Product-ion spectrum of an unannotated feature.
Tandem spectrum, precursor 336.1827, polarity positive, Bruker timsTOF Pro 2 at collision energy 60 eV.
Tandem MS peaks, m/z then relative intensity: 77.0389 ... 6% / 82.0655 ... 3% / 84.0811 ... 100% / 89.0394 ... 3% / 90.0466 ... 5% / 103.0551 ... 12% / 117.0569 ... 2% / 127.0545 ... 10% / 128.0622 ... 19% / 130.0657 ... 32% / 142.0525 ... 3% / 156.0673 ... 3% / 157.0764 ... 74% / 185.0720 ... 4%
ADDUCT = [M+H]+
FORMULA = C19H21N5O
SMILES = O=C(Cc1ccc(-n2cccn2)cc1)N1CCCC(n2cccn2)C1
